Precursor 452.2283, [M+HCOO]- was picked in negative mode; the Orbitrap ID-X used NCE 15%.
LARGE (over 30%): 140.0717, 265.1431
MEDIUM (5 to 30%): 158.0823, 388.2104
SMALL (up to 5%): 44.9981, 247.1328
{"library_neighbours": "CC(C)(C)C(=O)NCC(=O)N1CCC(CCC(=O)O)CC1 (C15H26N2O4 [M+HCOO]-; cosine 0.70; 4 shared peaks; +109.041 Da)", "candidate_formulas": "C22H33NO6 (-1.7 ppm), C13H32F3N7O2S (+2.6 ppm), C18H35ClFN5S (+3.7 ppm); 24 CHNOPSFCl formulas within 5 ppm", "formula": "C22H33NO6", "fragments": "247.1328 C15H19O3-; 158.0823 C7H12NO3-; 140.0717 C7H10NO2-", "np_class": "Terpenoids; Sesquiterpenoids; Drimane sesquiterpenoids", "groups": "ester; lactone; amide; alcohol", "smiles": "C1(C)(C)CCC(OC(=O)C(NC(C)=O)C(C)C)C2(C)C1CC=C1C(=O)OCC12O", "name": "Berkedrimane B"}
